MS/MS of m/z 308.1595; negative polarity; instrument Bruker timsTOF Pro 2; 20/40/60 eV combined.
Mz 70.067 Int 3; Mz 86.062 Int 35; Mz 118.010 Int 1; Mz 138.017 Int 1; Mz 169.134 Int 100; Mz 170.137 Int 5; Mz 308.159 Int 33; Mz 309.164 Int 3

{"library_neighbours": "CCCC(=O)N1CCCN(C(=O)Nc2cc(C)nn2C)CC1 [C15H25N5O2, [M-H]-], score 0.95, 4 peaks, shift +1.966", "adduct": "[M-H]-", "candidate_formulas": "C15H26ClF2NO (-1.0 ppm), C13H22F3N3O2 (+1.2 ppm), C16H24FN3S (-2.3 ppm), C15H23N3O4 (-6.7 ppm), C9H18F3N9 (+9.9 ppm); 19 CHNOPSFCl formulas within 10 ppm", "formula": "C13H22F3N3O2", "precursor_ion": "C13H21F3N3O2-", "fragments": "169.134 C9H17N2O-, 86.062 C4H8NO-, 70.067 C4H8N-", "name": "4-(2-methylpropanoyl)-N-(1,1,1-trifluoropropan-2-yl)-1,4-diazepane-1-carboxamide", "smiles": "CC(C)C(=O)N1CCCN(C(=O)NC(C)C(F)(F)F)CC1"}
